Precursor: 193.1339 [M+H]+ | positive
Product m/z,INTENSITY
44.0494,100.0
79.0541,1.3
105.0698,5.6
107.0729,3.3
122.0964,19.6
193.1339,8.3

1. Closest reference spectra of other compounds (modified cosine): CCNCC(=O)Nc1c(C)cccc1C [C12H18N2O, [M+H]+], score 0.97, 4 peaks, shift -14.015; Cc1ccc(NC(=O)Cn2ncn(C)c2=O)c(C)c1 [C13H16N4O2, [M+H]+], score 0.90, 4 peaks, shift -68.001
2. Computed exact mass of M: 192.1263
3. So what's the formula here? C11H16N2O
4. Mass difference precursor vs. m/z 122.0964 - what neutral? C3H5NO
5. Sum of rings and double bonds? 5
6. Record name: tocainide
7. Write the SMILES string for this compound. Cc1cccc(C)c1NC(=O)C(C)N
8. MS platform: Orbitrap ID-X
9. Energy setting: NCE 15/20/60 merged
